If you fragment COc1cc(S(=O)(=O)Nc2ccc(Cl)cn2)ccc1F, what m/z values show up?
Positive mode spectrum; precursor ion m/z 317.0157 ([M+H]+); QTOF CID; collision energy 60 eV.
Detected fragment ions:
30-100%: 95.030,101.004,110.017,128.015 | 5-30%: 74.016,75.023,77.039,79.018,82.022,173.052,207.013,208.021,236.016
